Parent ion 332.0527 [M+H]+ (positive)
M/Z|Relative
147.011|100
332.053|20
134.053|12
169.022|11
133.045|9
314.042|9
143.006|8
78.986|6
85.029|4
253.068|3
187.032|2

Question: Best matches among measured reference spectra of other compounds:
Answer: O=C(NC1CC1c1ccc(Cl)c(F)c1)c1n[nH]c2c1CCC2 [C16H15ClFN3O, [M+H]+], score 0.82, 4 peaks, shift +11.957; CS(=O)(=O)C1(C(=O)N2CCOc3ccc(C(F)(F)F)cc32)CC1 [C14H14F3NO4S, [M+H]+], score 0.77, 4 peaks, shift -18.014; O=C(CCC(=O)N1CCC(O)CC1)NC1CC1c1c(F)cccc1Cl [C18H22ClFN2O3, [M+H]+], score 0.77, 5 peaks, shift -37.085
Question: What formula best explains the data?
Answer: C14H15ClFNO3S
Question: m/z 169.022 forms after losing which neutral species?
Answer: C5H9NO3S
Question: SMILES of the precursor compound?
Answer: CS(=O)(=O)C1(C(=O)NC2CC2c2c(F)cccc2Cl)CC1
Question: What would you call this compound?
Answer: N-[(1R,2S)-2-(2-chloro-6-fluorophenyl)cyclopropyl]-1-methanesulfonylcyclopropane-1-carboxamide
Question: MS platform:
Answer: Bruker timsTOF Pro 2
Question: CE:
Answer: stepped 20/40/60 eV
Question: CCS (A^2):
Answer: 171.3
